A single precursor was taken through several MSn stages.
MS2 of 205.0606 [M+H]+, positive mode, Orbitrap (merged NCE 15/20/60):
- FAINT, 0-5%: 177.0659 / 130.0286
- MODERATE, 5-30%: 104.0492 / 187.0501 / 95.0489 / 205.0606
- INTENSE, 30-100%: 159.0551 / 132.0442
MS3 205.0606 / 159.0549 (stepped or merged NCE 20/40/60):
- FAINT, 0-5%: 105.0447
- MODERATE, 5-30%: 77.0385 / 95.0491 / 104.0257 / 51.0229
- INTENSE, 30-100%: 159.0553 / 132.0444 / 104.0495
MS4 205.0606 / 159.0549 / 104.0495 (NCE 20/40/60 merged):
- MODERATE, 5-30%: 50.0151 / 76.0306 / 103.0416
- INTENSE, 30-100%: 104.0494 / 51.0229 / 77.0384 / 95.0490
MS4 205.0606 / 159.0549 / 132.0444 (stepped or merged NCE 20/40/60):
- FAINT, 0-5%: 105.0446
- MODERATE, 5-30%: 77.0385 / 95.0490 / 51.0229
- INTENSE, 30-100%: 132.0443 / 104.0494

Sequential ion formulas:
C10H9N2O3+, minus CH2O2 gives C9H7N2O+, minus C2HNO gives C7H6N+
C10H9N2O3+, minus CH2O2 gives C9H7N2O+, minus CHN gives C8H6NO+
formula	C10H8N2O3
smiles	n1(CC(=O)O)ncc2ccccc2c1=O
